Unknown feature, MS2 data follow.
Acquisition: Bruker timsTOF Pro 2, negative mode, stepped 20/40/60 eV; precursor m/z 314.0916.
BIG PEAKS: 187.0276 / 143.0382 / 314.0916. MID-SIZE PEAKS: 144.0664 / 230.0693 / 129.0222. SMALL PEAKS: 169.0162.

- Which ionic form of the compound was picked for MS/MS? [M-H]-
- Monoisotopic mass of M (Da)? 315.0986
- Formula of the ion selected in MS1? C13H17ClN3O4-
- Which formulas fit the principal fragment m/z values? 230.0693 C9H13ClN3O2-, 169.0162 C7H6ClN2O-, 144.0664 C6H10NO3-, 143.0382 C6H8ClN2-, 129.0222 C5H6ClN2-
- Which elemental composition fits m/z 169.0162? C7H6ClN2O-
- Which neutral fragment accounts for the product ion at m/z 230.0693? C4H4O2
- Molecular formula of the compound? C13H18ClN3O4
- IHD? 6
- Functional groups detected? carboxylic acid; amide; morpholine; pyrazole; aryl chloride
- Give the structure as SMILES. Cc1nn(CC(=O)N2CCOC(CC(=O)O)C2)c(C)c1Cl
